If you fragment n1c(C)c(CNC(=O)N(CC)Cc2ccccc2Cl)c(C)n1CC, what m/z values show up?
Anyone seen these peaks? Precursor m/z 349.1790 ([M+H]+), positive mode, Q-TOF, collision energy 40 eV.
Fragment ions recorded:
mz = np.array([97.0770,109.0770,123.0926,125.0163,125.1085,137.1083,152.0827,180.1138])
i = np.array([3,22,2,15,18,58,7,100])
ion = ["C5H9N2+","C6H9N2+","C7H11N2+","C7H6Cl+","C7H13N2+","C8H13N2+","C7H10N3O+","C9H14N3O+"]
